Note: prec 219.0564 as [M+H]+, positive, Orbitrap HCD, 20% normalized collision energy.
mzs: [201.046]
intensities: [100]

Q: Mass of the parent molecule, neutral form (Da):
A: 218.0492
Q: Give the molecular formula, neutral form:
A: C11H7FN2O2
Q: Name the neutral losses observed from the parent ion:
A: H2O (water) to 201.046
Q: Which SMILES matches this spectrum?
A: O=C(O)c1c(F)cccc1-c1ncccn1
